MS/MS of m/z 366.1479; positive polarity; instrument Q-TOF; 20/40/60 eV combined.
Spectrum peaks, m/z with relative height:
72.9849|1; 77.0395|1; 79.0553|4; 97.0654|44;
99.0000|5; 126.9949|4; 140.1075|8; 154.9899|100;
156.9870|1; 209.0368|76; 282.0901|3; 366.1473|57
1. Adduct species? [M+H]+
2. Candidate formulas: C14H27ClF3NO2S (+0.9 ppm), C13H26ClF2NO6 (-2.9 ppm), C12H26F3N3O2S2 (-3.4 ppm), C19H24ClNO4 (+3.4 ppm); 79 CHNOPSFCl formulas within 10 ppm
3. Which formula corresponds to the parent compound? C19H24ClNO4
4. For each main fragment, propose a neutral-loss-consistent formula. 209.0368 C11H10ClO2+, 154.9899 C7H4ClO2+, 140.1075 C8H14NO+, 99.0000 C5H4Cl+, 97.0654 C6H9O+
5. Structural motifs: amide, benzene ring, morpholine, aryl chloride
6. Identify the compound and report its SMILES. O=C(c1ccc(OC2CCC2)cc1Cl)N1CCOC2(CCCOC2)C1
7. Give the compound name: 4-(2-chloro-4-cyclobutoxybenzoyl)-1,8-dioxa-4-azaspiro[5.5]undecane
